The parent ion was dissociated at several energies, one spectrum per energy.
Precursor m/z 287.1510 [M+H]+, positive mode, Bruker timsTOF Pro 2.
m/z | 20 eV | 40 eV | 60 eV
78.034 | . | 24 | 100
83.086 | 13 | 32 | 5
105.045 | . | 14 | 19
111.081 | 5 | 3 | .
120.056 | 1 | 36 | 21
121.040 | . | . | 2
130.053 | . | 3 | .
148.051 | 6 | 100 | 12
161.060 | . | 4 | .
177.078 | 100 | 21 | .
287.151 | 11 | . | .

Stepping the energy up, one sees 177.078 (C8H9N4O+) lose its lead to 78.034 (C5H4N+).
Fragments: 177.078 C8H9N4O+; 148.051 C7H6N3O+; 120.056 C6H6N3+; 83.086 C6H11+; 78.034 C5H4N+
Formula: C15H18N4O2
Name: 3,3-dimethyl-N-{[3-(pyridin-2-yl)-1,2,4-oxadiazol-5-yl]methyl}cyclobutane-1-carboxamide
Smiles: CC1(C)CC(C(=O)NCc2nc(-c3ccccn3)no2)C1
